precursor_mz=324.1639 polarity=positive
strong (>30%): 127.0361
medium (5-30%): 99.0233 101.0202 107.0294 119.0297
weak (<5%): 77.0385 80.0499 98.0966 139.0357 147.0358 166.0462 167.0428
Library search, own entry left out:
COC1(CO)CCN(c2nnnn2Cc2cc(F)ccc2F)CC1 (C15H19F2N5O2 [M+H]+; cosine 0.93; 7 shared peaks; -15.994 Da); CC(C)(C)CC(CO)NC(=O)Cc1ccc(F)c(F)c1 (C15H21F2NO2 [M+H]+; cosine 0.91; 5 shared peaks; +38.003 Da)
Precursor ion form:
[M+H]+
Neutral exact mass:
323.1558
Top-ranked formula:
C15H19F2N5O
Fragmentation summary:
127.0361 C7H5F2+, 107.0294 C7H4F+
Identify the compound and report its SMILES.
COC1CCN(c2nnnn2Cc2cc(F)ccc2F)CC1C
Instrument:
Bruker timsTOF Pro 2
CE:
60 eV
Collision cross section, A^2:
168.5
